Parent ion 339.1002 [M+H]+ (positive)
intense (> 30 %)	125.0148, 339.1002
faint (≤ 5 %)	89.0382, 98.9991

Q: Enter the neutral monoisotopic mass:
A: 338.0934
Q: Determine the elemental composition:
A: C18H15ClN4O
Q: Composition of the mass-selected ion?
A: C18H16ClN4O+
Q: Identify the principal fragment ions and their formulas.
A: 125.0148 C7H6Cl+
Q: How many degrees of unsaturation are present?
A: 13
Q: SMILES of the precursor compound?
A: N#Cc1c2n(c3c(=O)n(Cc4ccccc4Cl)cnc13)CCCC2
Q: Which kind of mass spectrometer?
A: Orbitrap ID-X
Q: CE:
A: NCE 20/45/60 merged
